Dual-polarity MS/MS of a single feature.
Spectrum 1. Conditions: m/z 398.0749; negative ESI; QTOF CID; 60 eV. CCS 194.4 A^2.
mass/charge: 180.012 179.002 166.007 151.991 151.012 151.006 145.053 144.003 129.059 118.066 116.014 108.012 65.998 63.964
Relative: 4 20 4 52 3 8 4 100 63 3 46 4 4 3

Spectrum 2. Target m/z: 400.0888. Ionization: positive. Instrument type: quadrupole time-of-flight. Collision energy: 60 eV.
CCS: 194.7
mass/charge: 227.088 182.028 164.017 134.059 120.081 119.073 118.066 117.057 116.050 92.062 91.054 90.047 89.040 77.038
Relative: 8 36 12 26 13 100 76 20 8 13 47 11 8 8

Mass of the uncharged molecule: 399.0822 from 398.0749 as [M-H]-; 399.0815 from 400.0888 as [M+H]+.
FORMULA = C17H19ClFN3O3S
FRAGMENTS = from the [M+H]+ precursor, 134.059 C8H8NO+, 120.081 C8H10N+, 119.073 C8H9N+, 117.057 C8H7N+, 91.054 C7H7+
SMILES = Cc1ccc(NCC(=O)Nc2ccc(Cl)cc2F)cc1S(=O)(=O)N(C)C
NAME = N-(4-chloro-2-fluorophenyl)-2-{[3-(dimethylsulfamoyl)-4-methylphenyl]amino}acetamide
